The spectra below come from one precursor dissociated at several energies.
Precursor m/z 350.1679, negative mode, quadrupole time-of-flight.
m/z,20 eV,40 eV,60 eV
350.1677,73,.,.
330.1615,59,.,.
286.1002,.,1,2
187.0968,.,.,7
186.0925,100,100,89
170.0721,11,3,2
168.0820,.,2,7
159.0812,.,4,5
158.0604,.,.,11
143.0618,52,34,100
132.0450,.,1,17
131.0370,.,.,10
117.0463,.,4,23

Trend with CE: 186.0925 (C12H12NO-) dominant early, 143.0618 (C9H7N2-) dominant late.
Which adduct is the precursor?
[M-H]-
Annotate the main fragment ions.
330.1615 C21H20N3O-, 186.0925 C12H12NO-, 170.0721 C10H8N3-, 158.0604 C10H8NO-, 143.0618 C9H7N2-, 132.0450 C8H6NO-, 117.0463 C7H5N2-
Neutral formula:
C21H22FN3O
Can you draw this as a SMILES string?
C1(C(=O)NC(C)c2nc3ccccc3[nH]2)(c2ccccc2F)CCCC1
Chemical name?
N-[(1S)-1-(1H-1,3-benzodiazol-2-yl)ethyl]-1-(2-fluorophenyl)cyclopentane-1-carboxamide
